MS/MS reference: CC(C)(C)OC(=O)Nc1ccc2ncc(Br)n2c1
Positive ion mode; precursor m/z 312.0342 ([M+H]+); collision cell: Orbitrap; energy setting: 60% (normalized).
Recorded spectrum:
dominant (above 30% of base peak): 237.9612 [C8H5BrN3O+] 211.9819 [C7H7BrN3+] 133.0634 [C7H7N3+]. intermediate (5-30%): 255.9718 [C8H7BrN3O2+] 159.0427 [C8H5N3O+]. minor (below 5%): 106.0525.
